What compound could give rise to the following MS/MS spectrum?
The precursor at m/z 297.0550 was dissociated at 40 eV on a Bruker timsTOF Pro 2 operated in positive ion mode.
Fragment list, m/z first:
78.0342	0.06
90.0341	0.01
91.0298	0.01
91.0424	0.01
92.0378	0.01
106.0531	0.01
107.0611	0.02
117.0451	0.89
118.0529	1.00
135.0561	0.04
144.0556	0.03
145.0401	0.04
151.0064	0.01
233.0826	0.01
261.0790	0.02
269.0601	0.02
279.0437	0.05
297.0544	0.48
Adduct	[M+H]+
Neutral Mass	296.0465
Precursor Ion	C15H10ClN4O+
Fragments	279.0437 C15H8ClN4+, 118.0529 C7H6N2+, 117.0451 C7H5N2+
Neutral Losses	H2O (water) to 279.0437
Formula	C15H9ClN4O
Rdbe	13
Groups	amide; nitrile; benzene ring; pyridine; imidazole; aryl chloride
Smiles	N#Cc1cc(NC(=O)c2ccc3nccn3c2)ccc1Cl
Name	N-(4-chloro-3-cyanophenyl)imidazo[1,2-a]pyridine-6-carboxamide
